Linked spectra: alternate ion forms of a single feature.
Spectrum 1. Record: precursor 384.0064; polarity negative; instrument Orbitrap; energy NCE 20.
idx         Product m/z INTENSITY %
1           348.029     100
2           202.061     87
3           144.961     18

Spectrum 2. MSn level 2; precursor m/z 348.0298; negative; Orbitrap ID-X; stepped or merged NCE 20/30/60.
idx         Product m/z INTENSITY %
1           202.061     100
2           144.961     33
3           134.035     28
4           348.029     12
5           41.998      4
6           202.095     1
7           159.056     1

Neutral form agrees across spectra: 349.0370 from 384.0064 as [M+Cl]-, 349.0371 from 348.0298 as [M-H]-.
Formula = C16H13Cl2N3O2
Fragments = from the [M-H]- precursor, 202.061 C10H8N3O2-; 144.961 C6H3Cl2-; 134.035 C6H4N3O-; 41.998 CNO-
Class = Benzene and substituted derivatives / Benzoic acids and derivatives
Smiles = O=C(Nc1ccnc(NC(=O)C2CC2)c1)c1c(Cl)cccc1Cl
